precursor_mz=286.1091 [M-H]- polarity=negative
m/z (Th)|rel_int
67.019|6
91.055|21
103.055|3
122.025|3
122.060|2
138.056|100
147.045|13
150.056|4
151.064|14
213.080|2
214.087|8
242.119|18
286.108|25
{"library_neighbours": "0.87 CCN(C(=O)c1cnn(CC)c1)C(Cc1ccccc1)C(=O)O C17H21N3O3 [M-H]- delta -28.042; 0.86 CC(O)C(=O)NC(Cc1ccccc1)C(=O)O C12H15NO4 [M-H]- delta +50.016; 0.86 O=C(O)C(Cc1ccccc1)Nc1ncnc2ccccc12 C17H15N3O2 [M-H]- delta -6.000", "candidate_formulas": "C11H20F3NO2S (-1.1 ppm), C16H17NO4 (+2.2 ppm), C14H19F2NOS (+2.9 ppm), C14H22FNS2 (-4.9 ppm); 30 CHNOPSFCl formulas within 10 ppm", "formula": "C16H17NO4", "fragments": "242.119 C15H16NO2-; 138.056 C7H8NO2-; 91.055 C7H7-", "neutral_losses": "CO2 (carbon dioxide) to 242.119", "smiles": "CCN(C(=O)c1ccoc1)C(Cc1ccccc1)C(=O)O", "instrument": "Bruker timsTOF Pro 2", "collision_energy": "stepped 20/40/60 eV", "ccs": "165.7"}
